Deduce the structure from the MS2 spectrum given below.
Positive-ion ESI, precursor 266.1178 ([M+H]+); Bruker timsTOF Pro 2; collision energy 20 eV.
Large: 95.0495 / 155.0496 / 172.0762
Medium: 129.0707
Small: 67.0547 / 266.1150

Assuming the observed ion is [M+H]+, M is 266.1178 - 1.0073 = 265.1105 Da.
Mass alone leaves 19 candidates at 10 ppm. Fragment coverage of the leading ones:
C9H17ClFN5O -0.2 ppm, 100%
C8H17FN5O2P +0.5 ppm, 100%
C17H15NO2 +0.9 ppm, 100%
C7H13F2N7O2 +2.4 ppm, 100%
C10H12FN7O +6.7 ppm, 100%
Parsimony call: C17H15NO2 (+0.9 ppm, RDBE 11) beats C7H13F2N7O2, which covers the fragments equally but needs more heteroatom kinds.
Explaining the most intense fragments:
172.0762 C11H10NO+, loss of C6H6O
155.0496 C11H7O+, loss of C6H9NO
129.0707 C10H9+, loss of C7H7NO2
95.0495 C6H7O+, loss of C11H9NO
Likely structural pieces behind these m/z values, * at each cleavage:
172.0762 *NC(=O)c1ccc2ccccc2c1
155.0496 *C(=O)c1ccc2ccccc2c1
129.0707 *c1ccc2ccccc2c1
95.0495 *C(C)c1ccco1
Candidate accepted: CC(NC(=O)c1ccc2ccccc2c1)c1ccco1, C17H15NO2.
